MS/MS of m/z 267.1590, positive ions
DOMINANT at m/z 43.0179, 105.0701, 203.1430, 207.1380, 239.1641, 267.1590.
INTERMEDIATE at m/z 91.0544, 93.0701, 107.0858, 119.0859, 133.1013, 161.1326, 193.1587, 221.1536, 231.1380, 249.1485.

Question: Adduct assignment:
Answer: [M+H]+
Question: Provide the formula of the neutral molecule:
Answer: C15H22O4
Question: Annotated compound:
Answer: Deoxyartemisinin
Question: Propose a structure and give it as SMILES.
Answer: CC1CCC2C(C)C(=O)OC3OC4(C)CCC1C32O4
Question: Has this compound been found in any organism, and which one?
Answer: Artemisia annua, Artemisia carvifolia and 1 more
Question: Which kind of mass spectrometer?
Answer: Orbitrap ID-X
Question: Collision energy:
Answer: NCE 15/20/60 merged
